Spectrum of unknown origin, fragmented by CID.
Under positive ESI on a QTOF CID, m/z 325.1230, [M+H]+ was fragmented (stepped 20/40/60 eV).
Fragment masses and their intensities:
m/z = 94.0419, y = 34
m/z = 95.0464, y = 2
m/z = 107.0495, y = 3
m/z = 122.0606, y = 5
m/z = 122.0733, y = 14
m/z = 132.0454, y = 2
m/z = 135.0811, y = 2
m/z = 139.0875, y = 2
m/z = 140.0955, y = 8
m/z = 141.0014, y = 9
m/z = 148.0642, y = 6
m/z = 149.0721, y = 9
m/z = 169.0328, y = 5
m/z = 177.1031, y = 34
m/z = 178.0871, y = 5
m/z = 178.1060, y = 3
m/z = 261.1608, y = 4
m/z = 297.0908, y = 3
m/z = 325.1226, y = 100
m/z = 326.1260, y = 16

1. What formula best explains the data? C15H20N2O4S
2. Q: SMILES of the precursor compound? c1(C(C)(C)C)nc(CS(=O)(=O)c2ccc(OCC)cc2)no1
